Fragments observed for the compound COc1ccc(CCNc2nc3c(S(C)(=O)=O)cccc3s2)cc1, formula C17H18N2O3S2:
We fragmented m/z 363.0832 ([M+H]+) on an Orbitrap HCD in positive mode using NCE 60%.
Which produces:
# m/z (Th)	int	assignment
79.0538	26	C6H7+
91.0538	2	C7H7+
95.0487	5	C6H7O+
103.0538	20	C8H7+
105.0694	94	C8H9+
120.0565	14	C8H8O+
135.0800	100	C9H11O+
